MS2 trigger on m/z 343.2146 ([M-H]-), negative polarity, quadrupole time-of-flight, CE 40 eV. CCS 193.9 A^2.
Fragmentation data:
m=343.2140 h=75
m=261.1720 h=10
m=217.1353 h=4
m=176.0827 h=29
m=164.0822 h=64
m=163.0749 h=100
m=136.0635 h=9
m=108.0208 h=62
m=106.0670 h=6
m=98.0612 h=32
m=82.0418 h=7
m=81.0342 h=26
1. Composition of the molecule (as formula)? C19H28N4O2
2. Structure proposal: CC1CC1C(=O)Nc1cnn(CC2CCCCN2C(=O)C2CC2C)c1
